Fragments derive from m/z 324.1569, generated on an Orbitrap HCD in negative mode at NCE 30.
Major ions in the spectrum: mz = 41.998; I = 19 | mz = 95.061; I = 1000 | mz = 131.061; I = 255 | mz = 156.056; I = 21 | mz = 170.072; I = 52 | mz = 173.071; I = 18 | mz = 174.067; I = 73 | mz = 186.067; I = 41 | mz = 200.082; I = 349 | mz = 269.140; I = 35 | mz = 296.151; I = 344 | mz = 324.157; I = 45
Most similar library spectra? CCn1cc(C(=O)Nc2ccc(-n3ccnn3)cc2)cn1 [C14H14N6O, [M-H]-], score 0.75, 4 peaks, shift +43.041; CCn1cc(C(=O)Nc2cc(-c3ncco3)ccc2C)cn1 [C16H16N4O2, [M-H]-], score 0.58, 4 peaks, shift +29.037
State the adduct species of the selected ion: [M-H]-
Possible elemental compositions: C15H29ClFNOS (-0.2 ppm), C16H19N7O (-2.9 ppm), C18H22F3NO (-3.6 ppm), C9H24N7O4P (+4.4 ppm); 17 CHNOPSFCl formulas within 5 ppm
Based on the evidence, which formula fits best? C16H19N7O
For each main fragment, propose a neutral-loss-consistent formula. 95.061 C5H7N2-
Rings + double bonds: 11
Structural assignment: Cc1cc(C)n(CCNC(=O)c2ccc(C)c(-n3cnnn3)c2)n1
Give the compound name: EiM08-40251
